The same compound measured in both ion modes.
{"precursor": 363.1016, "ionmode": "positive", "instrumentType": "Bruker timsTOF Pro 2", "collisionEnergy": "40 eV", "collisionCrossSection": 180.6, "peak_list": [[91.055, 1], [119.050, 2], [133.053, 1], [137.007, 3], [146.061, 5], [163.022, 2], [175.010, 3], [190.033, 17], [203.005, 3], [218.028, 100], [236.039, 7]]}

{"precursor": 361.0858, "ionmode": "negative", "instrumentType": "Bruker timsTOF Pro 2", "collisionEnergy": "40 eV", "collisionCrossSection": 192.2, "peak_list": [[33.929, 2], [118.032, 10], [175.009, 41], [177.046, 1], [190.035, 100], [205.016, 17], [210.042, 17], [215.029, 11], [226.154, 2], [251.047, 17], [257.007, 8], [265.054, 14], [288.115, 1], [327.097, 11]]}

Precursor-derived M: 362.0943 from 363.1016 as [M+H]+; 362.0931 from 361.0858 as [M-H]-.
FORMULA: C17H18N2O5S
FRAGMENTS: from the [M-H]- precursor, 215.029 C11H7N2OS-; 190.035 C10H8NOS-
NAME: 2-{4-[2-(2-methoxyphenyl)-1,3-thiazole-4-carbonyl]morpholin-2-yl}acetic acid
SMILES: C1COC(CC(=O)O)CN1C(=O)c1csc(-c2ccccc2OC)n1
